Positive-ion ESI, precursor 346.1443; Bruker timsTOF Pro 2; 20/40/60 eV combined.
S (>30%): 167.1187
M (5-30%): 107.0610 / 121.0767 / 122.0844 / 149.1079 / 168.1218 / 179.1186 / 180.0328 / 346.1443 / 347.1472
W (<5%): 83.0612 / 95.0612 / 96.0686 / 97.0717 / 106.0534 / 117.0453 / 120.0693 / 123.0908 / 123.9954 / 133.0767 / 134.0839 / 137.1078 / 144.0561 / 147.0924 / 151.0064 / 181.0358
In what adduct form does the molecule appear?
[M+H]+
Formula:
C17H20ClN5O
Predicted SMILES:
c1cnc(C2OCCCC2CNc2nc(C)c(C#N)cc2Cl)n1C
